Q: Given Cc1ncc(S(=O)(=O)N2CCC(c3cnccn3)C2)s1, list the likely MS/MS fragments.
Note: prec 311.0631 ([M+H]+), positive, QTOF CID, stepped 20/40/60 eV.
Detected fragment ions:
81.0452 3 C4H5N2+
93.0450 2 C5H5N2+
98.0063 25 C4H4NS+
106.0530 3 C6H6N2+
107.0608 31 C6H7N2+
119.0607 32 C7H7N2+
121.0759 10 C7H9N2+
131.0606 3 C8H7N2+
148.0873 29 C8H10N3+
161.9681 7 C4H4NO2S2+
212.0491 100 C8H10N3O2S+
311.0636 35 C12H15N4O2S2+
CCS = 166.0
